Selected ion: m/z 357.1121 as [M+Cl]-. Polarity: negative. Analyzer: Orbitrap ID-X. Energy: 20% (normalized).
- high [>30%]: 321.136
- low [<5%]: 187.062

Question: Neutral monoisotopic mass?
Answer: 322.1430
Question: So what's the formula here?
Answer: C18H18N4O2
Question: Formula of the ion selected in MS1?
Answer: C18H18ClN4O2-
Question: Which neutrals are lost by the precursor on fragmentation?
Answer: ClH (hydrogen chloride) to 321.136
Question: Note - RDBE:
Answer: 12
Question: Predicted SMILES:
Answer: O=C(NC(CO)Cc1ccccc1)c1cc(-c2ccccn2)n[nH]1
